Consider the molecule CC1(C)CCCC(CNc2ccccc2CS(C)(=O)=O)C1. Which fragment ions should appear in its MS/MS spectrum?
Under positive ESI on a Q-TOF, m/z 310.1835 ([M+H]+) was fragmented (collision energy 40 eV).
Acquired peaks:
large	120.081 [C8H10N+]
medium	81.071 [C6H9+]; 108.081 [C7H10N+]; 123.117 [C9H15+]; 230.192 [C16H24N+]
small	91.055 [C7H7+]; 95.086 [C7H11+]; 106.066 [C7H8N+]
